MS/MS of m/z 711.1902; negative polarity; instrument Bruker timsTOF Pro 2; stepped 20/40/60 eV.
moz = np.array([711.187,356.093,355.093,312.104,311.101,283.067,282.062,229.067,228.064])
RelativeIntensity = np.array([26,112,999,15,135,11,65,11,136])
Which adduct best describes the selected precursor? [2M-H]-. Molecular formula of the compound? C16H15F3N2O4. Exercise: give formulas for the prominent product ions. 311.101 C15H14F3N2O2-, 228.064 C11H9F3NO-. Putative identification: 1-[3-(2-oxopyrrolidin-1-yl)-5-(trifluoromethyl)benzamido]cyclopropane-1-carboxylic acid. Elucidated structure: O=C(NC1(C(=O)O)CC1)c1cc(N2CCCC2=O)cc(C(F)(F)F)c1.
